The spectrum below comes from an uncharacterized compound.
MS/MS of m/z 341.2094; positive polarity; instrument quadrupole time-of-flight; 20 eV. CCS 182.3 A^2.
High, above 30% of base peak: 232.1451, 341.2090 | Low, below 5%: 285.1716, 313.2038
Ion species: [M+H]+
How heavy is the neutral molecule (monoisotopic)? 340.2012
Elemental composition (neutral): C18H24N6O
Which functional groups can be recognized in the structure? amide; pyrrolidine
Which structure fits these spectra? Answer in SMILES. C1CCN(C(=O)c2cc(C)nnc2CC)C1Cn1cc(C2CC2)nn1
What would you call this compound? 4-[(2S)-2-[(4-cyclopropyl-1H-1,2,3-triazol-1-yl)methyl]pyrrolidine-1-carbonyl]-3-ethyl-6-methylpyridazine
